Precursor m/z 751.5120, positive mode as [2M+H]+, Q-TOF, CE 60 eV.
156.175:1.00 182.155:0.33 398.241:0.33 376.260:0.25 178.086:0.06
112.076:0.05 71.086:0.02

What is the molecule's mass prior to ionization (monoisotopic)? 375.2522
Which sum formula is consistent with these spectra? C21H33N3O3
Elucidated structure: COCC(=O)Nc1cccc(CNC(=O)N2CCC(C)(C)CC(C)(C)C2)c1
